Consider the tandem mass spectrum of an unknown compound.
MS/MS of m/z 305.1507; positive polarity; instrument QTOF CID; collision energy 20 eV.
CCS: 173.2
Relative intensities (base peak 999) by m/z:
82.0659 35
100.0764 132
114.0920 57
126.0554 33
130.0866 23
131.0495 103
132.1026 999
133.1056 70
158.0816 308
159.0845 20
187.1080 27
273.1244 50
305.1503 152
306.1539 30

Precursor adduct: [M+H]+. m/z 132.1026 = C6H14NO2+. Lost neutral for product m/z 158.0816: C9H9NO. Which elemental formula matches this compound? C16H20N2O4. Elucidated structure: COCC1CC(O)CN1C(=O)NCc1coc2ccccc12. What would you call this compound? (2S,4R)-N-[(1-benzofuran-3-yl)methyl]-4-hydroxy-2-(methoxymethyl)pyrrolidine-1-carboxamide.
